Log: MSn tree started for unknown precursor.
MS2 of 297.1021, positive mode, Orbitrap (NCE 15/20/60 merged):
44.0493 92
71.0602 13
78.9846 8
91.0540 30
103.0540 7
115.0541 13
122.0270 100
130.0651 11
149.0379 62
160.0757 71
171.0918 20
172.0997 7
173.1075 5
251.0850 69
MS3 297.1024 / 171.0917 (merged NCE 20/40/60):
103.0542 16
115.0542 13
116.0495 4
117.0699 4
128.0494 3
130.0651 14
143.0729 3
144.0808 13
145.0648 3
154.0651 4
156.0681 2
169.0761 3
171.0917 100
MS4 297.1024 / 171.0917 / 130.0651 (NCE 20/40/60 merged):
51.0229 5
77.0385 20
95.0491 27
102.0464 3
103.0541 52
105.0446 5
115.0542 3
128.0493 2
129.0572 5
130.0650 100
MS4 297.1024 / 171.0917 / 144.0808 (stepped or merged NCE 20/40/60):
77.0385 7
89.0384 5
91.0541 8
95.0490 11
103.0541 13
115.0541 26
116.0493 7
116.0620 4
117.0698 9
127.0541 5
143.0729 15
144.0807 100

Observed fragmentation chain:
C12H17N4O3S+, minus CH6N2O3S gives C11H11N2+, minus C2H3N gives C9H8N+
C12H17N4O3S+, minus CH6N2O3S gives C11H11N2+, minus CHN gives C10H10N+
Q: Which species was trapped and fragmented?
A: [M+H]+
Q: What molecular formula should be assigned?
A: C12H16N4O3S
Q: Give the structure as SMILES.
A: CS(=O)(=O)NCCn1cc(C(O)c2ccccc2)nn1
